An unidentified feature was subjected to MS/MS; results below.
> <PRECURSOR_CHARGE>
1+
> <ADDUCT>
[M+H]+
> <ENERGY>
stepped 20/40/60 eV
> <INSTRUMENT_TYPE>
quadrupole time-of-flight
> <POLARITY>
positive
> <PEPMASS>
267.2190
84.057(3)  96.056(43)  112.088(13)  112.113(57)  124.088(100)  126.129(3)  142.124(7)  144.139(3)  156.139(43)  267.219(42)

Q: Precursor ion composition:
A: C14H27N4O+
Q: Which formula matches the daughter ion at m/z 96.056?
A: C4H6N3+
Q: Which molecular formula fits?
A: C14H26N4O
Q: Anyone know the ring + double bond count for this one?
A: 4
Q: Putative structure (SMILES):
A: CCn1nnc(C)c1CN1C(C)CCCC1CCO
